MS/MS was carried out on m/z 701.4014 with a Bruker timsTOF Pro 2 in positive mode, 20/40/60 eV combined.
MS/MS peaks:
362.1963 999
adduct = [2M+Na]+
neutral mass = 339.2059
formula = C19H25N5O
